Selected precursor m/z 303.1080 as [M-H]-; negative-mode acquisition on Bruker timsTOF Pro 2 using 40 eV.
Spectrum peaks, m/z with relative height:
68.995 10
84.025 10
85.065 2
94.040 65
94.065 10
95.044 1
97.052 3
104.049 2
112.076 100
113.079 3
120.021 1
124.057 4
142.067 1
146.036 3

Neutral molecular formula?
C12H15F3N4O2
Predicted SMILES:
CC1(C)CN(C(=O)Nc2ccnnc2)CC(C(F)(F)F)O1
